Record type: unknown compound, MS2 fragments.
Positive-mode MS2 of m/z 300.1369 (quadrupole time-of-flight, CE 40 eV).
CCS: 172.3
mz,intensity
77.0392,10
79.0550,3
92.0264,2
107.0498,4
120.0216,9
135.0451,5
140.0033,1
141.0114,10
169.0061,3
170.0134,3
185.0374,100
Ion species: [M+H]+. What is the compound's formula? C15H22ClNO3. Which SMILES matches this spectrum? c1c(CNC(C)C2CCCO2)cc(OC)c(OC)c1Cl.
